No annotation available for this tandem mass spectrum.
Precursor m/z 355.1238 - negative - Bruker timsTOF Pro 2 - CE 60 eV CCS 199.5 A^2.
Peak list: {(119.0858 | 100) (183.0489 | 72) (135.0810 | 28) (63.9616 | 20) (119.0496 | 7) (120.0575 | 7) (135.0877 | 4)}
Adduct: [M-H]-
Determine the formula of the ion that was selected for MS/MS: C18H19N4O2S-
What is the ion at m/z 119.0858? C9H11-
Loss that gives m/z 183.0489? C9H8N4
Assigned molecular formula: C18H20N4O2S
RDBE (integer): 11
Substructure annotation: aniline nitrogen; sulfonamide; benzene ring
Candidate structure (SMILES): O=S(=O)(Nc1cn(Cc2ccccc2)nn1)c1cccc(C(C)C)c1
Name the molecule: N-(1-benzyl-1H-1,2,3-triazol-4-yl)-3-(propan-2-yl)benzene-1-sulfonamide
